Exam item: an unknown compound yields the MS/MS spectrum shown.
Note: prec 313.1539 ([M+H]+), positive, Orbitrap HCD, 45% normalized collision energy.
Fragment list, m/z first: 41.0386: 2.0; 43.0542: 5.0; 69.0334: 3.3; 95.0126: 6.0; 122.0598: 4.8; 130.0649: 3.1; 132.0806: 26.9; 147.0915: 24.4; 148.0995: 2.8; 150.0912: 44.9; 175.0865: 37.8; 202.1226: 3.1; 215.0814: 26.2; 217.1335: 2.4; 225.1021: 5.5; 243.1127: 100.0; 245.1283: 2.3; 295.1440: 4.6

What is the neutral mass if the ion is [M+H]+? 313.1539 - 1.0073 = 312.1466 Da.
Entry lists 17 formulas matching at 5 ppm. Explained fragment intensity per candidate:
C13H21ClN6O +0.3 ppm, 97%
C8H18F2N8O3 -1.2 ppm, 96%
C18H20N2O3 -2.5 ppm, 100%
C11H17FN8O2 +2.5 ppm, 98%
Going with C18H20N2O3 here - most fragments fit it, -2.5 ppm off, RDBE 10.
Peak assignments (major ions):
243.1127 C14H15N2O2+, loss of C4H6O
215.0814 C12H11N2O2+, loss of C6H10O
175.0865 C10H11N2O+, loss of C8H10O2
147.0915 C9H11N2+, loss of C9H10O3
132.0806 C9H10N+, loss of C9H11NO3
Observed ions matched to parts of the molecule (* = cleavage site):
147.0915 *Nc1ccc2c(c1)N(*)CCC2
132.0806 *c1ccc2c(c1)N(*)CCC2
Assigned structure CC(C)C(=O)N1CCCc2ccc(NC(=O)c3ccco3)cc21; molecular formula C18H20N2O3.
